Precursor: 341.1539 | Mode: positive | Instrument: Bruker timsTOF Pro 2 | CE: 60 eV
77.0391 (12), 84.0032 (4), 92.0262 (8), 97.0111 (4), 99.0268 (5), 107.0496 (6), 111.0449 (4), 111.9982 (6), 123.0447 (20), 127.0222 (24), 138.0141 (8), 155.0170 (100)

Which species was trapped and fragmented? [M+H]+. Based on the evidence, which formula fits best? C16H24N2O4S. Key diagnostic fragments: 77.0391 = phenyl. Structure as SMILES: COc1ccc(S(=O)(=O)CC(C)C(=O)N2CCNCC2C)cc1.
